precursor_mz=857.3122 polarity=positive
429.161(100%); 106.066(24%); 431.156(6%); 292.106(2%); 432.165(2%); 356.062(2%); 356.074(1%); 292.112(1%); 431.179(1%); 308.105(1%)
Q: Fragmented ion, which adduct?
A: [2M+H]+
Q: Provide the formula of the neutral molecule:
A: C21H24N4O4S
Q: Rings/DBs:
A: 12
Q: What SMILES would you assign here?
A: CCN(CC)S(=O)(=O)c1ccc2nc(O)cc(C(=O)NCCc3ccccn3)c2c1
Q: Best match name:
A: 6-(diethylsulfamoyl)-2-hydroxy-N-[2-(pyridin-2-yl)ethyl]quinoline-4-carboxamide
Q: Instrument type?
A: Bruker timsTOF Pro 2
Q: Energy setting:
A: 60 eV
Q: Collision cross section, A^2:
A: 276.1
